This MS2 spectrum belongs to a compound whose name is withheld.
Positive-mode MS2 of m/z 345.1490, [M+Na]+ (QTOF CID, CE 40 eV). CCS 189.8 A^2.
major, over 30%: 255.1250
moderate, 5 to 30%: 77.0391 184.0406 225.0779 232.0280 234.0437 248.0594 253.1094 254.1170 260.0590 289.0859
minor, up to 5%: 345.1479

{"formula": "C16H20F2N4O", "smiles": "N1(CC(F)F)CCC(NC(=O)c2cn3ccc(C)cc3n2)CC1"}
